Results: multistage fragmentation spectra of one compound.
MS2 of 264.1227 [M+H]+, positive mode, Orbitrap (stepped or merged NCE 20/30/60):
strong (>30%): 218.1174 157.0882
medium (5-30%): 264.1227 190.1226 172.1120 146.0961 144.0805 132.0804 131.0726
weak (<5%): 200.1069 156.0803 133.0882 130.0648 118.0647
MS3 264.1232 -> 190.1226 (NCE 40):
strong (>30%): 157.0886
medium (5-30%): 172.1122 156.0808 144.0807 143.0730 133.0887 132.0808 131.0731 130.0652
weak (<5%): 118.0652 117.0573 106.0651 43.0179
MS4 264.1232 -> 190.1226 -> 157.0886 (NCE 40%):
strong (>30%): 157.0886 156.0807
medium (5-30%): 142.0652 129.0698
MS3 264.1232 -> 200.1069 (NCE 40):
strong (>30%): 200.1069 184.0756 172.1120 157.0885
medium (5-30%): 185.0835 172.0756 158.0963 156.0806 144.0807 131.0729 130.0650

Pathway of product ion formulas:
C14H18NO4+ -(C2H2O3)-> C12H16NO+ -(CH5O)-> C11H11N+
C14H18NO4+ -(CH4O3)-> C13H14NO+
Give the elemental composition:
C14H17NO4
Structure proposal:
N1(CC(C)(O)C(=O)O)C(=O)C(C)(C)c2ccccc21
